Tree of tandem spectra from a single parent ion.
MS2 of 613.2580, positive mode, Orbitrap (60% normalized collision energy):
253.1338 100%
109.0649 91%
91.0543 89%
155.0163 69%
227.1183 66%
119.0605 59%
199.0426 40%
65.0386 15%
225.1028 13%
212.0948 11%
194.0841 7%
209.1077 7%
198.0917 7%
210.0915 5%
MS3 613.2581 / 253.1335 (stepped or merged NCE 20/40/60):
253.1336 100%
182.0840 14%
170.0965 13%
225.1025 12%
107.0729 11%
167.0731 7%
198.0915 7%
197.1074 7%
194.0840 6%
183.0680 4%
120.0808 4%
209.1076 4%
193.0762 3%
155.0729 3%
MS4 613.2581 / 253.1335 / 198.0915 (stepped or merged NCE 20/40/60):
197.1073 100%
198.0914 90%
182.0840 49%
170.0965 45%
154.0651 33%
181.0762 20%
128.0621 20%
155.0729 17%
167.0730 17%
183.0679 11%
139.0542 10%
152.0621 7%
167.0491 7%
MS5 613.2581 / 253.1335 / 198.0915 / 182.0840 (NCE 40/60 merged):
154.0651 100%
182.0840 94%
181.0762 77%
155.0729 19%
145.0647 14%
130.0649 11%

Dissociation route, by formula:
C32H41N2O8S+, minus C16H24O7S gives C16H17N2O+, minus C3H5N gives C13H12NO+
{"adduct": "[M+H]+", "formula": "C32H40N2O8S", "smiles": "C(COS(=O)(=O)c1ccc(C)cc1)OCCOCCOc1ccc(C=Cc2ccc(N(C)C(=O)OC(C)(C)C)cc2)cn1"}
